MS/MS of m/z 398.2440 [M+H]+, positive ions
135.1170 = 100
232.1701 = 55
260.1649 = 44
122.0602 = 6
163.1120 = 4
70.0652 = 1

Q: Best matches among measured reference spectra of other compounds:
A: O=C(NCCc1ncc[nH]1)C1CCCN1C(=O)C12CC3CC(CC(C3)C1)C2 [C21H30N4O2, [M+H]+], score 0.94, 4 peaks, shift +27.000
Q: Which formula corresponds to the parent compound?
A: C23H31N3O3
Q: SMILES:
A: COc1ccc(CNC(=O)C2CCCN2C(=O)C23CC4CC(CC(C4)C2)C3)cn1
Q: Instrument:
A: Orbitrap ID-X
Q: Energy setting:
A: NCE 30%
